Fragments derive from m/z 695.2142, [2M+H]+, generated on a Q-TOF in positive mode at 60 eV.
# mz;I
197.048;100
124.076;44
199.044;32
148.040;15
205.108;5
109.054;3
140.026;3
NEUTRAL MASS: 347.1037
FORMULA: C17H18ClN3O3
PRECURSOR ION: C34H37Cl2N6O6+
FRAGMENTS: 197.048 C9H10ClN2O+, 148.040 C8H6NO2+, 124.076 C7H10NO+
NAME: 4-chloro-3-({[(2-methoxyphenyl)carbamoyl]methyl}amino)-N-methylbenzamide
SMILES: c1cc(Cl)c(NCC(=O)Nc2ccccc2OC)cc1C(=O)NC
